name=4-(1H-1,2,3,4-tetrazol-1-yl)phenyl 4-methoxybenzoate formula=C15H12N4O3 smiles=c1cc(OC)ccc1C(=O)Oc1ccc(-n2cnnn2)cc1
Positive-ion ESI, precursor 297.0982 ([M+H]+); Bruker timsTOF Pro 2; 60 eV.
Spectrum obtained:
high, above 30% of base peak: 77.0397 [C6H5+] 92.0267 107.0501 [C7H7O+] 135.0456 [C8H7O2+]
mid, 5-30%: 79.0553 [C6H7+]
